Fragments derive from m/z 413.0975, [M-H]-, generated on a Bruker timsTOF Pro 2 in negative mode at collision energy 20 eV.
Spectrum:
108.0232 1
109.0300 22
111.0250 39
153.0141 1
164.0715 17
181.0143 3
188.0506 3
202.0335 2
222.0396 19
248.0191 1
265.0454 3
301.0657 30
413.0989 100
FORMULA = C21H19FN2O4S
SMILES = O=C(Cc1csc(COc2ccc(F)cc2)n1)NCC1COc2ccccc2O1
